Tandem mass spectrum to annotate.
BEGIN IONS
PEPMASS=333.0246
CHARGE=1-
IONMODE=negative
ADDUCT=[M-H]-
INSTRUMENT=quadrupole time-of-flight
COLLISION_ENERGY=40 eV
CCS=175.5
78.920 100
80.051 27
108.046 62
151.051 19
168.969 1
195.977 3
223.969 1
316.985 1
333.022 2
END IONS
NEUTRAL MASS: 334.0317
PRECURSOR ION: C15H14BrN2O2-
FRAGMENTS: 151.051 C7H7N2O2-; 108.046 C6H6NO-; 80.051 C5H6N-; 78.920 Br-
DIAGNOSTIC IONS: 78.920 = bromide
FORMULA: C15H15BrN2O2
RDBE: 9
GROUPS: amide, benzene ring, pyridine, aryl bromide
SMILES: Cc1ccc(Br)cc1CNC(=O)c1ccn(C)c(=O)c1
